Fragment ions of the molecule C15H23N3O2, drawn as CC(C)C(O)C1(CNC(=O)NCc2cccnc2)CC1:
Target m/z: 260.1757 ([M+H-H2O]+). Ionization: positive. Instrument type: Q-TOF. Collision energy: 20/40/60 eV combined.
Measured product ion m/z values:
65.0387[24](C5H5+)  67.0542[77](C5H7+)  70.0656[65](C4H8N+)  79.0544[42](C6H7+)  80.0499[23](C5H6N+)  81.0698[70](C6H9+)  92.0497[133](C6H6N+)  93.0574[317](C6H7N+)  107.0609[24](C6H7N2+)  109.1014[360](C8H13+)  126.1281[309](C8H16N+)  135.0559[999](C7H7N2O+)  152.0822[106](C7H10N3O+)  192.1134[25](C10H14N3O+)  260.1760[243](C15H22N3O+)
